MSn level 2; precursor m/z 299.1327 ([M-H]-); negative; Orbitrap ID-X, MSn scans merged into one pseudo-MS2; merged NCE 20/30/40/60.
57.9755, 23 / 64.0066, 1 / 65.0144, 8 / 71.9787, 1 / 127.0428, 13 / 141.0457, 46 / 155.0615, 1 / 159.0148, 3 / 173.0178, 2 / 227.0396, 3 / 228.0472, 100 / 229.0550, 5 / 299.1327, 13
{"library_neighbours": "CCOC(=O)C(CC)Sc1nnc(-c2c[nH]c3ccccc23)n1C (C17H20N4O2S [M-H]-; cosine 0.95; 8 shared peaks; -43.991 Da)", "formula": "C16H20N4S", "fragments": "229.0550 C11H9N4S-, 228.0472 C11H8N4S-, 65.0144 C3HN2-", "smiles": "CC(C)CCSc1nnc(-c2c[nH]c3ccccc23)n1C"}
